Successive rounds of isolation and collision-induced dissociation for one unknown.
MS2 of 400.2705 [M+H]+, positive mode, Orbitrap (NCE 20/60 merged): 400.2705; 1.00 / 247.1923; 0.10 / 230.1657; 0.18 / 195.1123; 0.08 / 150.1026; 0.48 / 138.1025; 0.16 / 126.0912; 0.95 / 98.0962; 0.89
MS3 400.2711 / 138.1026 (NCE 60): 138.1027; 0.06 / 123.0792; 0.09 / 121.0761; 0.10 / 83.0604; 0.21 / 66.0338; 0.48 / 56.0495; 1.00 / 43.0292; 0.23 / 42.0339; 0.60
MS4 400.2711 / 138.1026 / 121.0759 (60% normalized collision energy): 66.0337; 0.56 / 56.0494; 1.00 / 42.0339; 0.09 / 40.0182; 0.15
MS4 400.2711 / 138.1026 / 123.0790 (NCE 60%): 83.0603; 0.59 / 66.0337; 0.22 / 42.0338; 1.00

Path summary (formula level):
C22H34N5O2+, minus C15H22N2O2 gives C7H12N3+, minus H3N gives C7H9N2+
C22H34N5O2+, minus C15H22N2O2 gives C7H12N3+, minus CH3 gives C6H9N3+
Formula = C22H33N5O2
Smiles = CCc1nc(C)cc(N2CCC3(NC(=O)CN4CCCCCC4=O)CCCC23)n1
